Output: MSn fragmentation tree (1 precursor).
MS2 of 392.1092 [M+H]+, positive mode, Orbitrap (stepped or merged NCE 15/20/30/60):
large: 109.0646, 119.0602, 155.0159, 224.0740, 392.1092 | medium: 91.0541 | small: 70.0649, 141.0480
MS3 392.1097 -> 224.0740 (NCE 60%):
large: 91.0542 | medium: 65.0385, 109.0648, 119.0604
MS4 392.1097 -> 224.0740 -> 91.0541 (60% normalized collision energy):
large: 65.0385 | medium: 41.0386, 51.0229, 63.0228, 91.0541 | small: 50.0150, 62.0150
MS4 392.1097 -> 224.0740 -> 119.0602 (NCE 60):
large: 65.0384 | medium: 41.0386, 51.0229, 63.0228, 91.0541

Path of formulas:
C18H22N3O3S2+ -(C7H8N2OS)-> C11H14NO2S+ -(C4H7NO2S)-> C7H7+
1. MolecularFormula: C18H21N3O3S2
2. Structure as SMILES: Cc1ccc(S(=O)(=O)N2CCCC2C(=O)Nc2nc3c(s2)CCC3)cc1
